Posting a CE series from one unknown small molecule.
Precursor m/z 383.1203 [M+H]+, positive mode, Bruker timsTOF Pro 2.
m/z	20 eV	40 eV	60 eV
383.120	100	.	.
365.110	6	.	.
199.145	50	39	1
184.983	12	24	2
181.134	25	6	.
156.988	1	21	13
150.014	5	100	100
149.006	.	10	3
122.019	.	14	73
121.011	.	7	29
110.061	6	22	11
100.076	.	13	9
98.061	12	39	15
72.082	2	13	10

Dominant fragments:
199.145 C10H19N2O2+, 184.983 C8H6ClOS+, 181.134 C10H17N2O+, 156.988 C7H6ClS+, 122.019 C7H6S+, 121.011 C7H5S+, 110.061 C6H8NO+, 100.076 C5H10NO+
Provide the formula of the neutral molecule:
C18H23ClN2O3S
Propose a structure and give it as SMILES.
O=C(C1CC1c1ccc(Cl)s1)N1CCCC(O)(C(=O)N2CCCC2)C1
